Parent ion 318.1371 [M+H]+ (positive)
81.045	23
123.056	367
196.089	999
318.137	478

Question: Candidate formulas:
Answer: C17H20ClN3O (+1.1 ppm), C12H25F2NO2S2 (+1.1 ppm), C12H20ClF4N3 (+5.2 ppm), C10H16F5N5O (+7.3 ppm), C8H21F2N7S2 (+9.6 ppm); 43 CHNOPSFCl formulas within 10 ppm
Question: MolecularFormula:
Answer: C17H20ClN3O
Question: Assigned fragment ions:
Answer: 196.089 C11H15ClN+; 123.056 C6H7N2O+
Question: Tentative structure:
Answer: O=C(CCc1c[nH]cn1)N1CCCC1Cc1ccccc1Cl
Question: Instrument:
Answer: Bruker timsTOF Pro 2
Question: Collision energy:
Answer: 20 eV
Question: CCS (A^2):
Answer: 172.8
